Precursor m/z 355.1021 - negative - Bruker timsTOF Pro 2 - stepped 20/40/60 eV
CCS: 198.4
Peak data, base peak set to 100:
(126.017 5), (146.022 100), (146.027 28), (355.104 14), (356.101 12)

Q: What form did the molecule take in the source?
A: [M-H]-
Q: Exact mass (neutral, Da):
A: 356.1096
Q: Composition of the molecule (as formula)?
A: C15H15F3N4O3
Q: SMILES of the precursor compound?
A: Cc1noc(C2OCCC2CNC(=O)c2ccncc2C(F)(F)F)n1
